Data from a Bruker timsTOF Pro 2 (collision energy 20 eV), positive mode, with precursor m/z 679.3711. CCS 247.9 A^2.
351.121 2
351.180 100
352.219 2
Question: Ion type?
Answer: [2M+Na]+
Question: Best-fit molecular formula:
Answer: C18H24N4O2
Question: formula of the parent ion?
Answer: C36H48N8NaO4+
